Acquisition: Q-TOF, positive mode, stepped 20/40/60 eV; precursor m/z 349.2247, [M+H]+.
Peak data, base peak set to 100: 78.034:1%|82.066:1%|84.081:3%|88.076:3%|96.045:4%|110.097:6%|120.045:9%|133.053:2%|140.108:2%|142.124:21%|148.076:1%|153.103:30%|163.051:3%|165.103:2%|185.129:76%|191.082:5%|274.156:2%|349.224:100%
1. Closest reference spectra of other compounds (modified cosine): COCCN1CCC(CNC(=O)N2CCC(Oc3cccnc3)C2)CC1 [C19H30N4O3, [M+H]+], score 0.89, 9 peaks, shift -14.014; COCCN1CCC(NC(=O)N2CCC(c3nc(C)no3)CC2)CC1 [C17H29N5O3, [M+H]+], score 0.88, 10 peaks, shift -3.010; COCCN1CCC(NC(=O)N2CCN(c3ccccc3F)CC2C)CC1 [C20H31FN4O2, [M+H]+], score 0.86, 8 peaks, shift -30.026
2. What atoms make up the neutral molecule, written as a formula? C18H28N4O3
3. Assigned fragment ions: 185.129 C9H17N2O2+, 153.103 C8H13N2O+, 142.124 C8H16NO+
4. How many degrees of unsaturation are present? 7
5. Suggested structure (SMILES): COCCN1CCC(NC(=O)N2CCC(Oc3cccnc3)C2)CC1
